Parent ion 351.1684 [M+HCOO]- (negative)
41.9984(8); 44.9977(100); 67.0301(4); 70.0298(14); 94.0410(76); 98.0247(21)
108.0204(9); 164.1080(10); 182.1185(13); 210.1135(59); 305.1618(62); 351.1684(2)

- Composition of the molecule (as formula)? C15H22N4O3
- What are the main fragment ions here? 305.1618 C15H21N4O3-; 210.1135 C11H16NO3-; 182.1185 C10H16NO2-; 164.1080 C10H14NO-; 108.0204 C4H2N3O-; 98.0247 C4H4NO2-; 94.0410 C4H4N3-; 70.0298 C3H4NO-
- Does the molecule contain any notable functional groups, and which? amide, lactam, alcohol, pyrazole
- Elucidated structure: O=C(NC1CCC(CO)CC1)C1CC(=O)N(c2cn[nH]c2)C1
- Which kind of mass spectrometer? Orbitrap ID-X, MSn scans merged into one pseudo-MS2
- Collision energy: merged NCE 15/20/40/60
